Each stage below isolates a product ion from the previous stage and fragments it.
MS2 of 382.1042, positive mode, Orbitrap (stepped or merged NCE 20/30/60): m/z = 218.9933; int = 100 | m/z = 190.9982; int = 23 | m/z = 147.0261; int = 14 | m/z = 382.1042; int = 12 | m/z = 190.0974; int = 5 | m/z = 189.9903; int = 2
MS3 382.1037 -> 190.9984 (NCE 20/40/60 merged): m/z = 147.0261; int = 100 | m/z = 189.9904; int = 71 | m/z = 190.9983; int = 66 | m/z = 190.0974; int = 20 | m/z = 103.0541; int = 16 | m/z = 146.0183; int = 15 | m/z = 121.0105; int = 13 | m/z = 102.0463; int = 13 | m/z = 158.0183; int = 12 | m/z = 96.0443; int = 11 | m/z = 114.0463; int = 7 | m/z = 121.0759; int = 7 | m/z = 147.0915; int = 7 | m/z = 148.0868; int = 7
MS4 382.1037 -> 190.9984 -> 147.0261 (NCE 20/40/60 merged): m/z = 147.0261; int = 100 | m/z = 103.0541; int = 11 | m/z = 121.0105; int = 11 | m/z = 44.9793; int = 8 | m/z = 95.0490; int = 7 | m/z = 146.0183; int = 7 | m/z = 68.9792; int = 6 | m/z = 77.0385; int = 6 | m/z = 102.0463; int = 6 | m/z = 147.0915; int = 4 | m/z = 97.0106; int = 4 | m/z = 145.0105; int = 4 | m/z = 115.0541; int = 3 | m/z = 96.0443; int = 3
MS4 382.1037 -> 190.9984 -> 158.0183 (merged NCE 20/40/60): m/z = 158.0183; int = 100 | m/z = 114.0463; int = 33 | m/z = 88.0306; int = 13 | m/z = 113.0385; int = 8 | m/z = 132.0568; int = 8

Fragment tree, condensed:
C20H20N3OS2+ -(C10H13N3O)-> C10H7S2+ -(CS)-> C9H7S+
C20H20N3OS2+ -(C10H13N3O)-> C10H7S2+ -(HS)-> C10H6S+
adduct: [M+H]+
formula: C20H19N3OS2
smiles: O=C(c1cc2c(s1)-c1ccsc1CC2)N1CCN(c2ccccn2)CC1
name: 4,5-dihydrothieno[2,3-e][1]benzothiophen-2-yl[4-(2-pyridyl)piperazino]methanone
